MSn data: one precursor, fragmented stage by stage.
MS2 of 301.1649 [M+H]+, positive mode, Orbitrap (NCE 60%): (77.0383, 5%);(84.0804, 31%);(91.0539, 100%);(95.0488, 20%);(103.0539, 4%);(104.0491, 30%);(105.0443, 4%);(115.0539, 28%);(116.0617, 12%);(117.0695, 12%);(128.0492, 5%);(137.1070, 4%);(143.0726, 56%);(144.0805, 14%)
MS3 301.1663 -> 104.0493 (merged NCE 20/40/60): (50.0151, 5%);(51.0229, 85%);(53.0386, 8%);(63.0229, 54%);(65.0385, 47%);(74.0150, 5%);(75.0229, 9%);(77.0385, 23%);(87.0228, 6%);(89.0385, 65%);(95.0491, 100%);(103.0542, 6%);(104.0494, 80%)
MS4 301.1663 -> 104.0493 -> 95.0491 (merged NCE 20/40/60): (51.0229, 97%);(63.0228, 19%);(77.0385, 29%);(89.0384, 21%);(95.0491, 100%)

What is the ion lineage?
C16H21N4O2+ -(C9H15N3O2)-> C7H6N+
{"formula": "C16H20N4O2", "smiles": "O=C(O)C1CCCCN1Cc1cn(Cc2ccccc2)nn1"}
